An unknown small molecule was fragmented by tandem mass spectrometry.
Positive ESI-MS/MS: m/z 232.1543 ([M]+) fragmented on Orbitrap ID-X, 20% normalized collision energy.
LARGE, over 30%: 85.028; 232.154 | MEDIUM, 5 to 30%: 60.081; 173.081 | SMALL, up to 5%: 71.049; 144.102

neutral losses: C3H9N (trimethylamine) to 173.081
formula: C11H22NO4+
smiles: CCCC(=O)OC(CC(=O)O)C[N+](C)(C)C
name: O-Butanoylcarnitine
